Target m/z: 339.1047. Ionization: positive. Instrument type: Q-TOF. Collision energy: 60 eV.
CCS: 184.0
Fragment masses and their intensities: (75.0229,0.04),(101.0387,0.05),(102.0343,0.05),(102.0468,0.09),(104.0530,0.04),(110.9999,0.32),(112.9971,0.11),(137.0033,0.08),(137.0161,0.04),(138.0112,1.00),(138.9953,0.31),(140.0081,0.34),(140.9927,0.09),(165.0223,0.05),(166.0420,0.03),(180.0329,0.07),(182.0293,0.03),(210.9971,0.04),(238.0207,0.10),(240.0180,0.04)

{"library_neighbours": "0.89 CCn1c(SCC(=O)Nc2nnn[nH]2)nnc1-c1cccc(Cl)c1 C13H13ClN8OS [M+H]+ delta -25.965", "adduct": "[M+H]+", "formula": "C15H19ClN4OS", "fragments": "238.0207 C10H9ClN3S+; 180.0329 C8H7ClN3+; 110.9999 C6H4Cl+", "smiles": "CCCNC(=O)CSc1nnc(-c2cccc(Cl)c2)n1CC"}
